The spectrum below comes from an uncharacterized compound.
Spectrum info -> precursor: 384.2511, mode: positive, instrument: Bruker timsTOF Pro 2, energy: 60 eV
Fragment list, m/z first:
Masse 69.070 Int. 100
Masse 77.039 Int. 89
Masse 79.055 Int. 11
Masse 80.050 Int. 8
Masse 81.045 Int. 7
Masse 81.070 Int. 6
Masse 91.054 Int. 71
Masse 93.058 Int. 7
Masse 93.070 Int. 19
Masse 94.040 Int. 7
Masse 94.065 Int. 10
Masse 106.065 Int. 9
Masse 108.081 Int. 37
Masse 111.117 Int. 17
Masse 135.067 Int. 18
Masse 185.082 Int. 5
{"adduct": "[M+H]+", "neutral_mass": "383.2434", "precursor_ion": "C20H30N7O+", "fragments": "108.081 C7H10N+; 93.070 C7H9+; 91.054 C7H7+; 77.039 C6H5+; 69.070 C5H9+", "formula": "C20H29N7O", "rdbe": "10", "groups": "amide, aniline nitrogen", "smiles": "CC1(C(=O)NC2CC3(C2)CC(Nc2ccc4nnnn4n2)C3)CCCCCC1"}
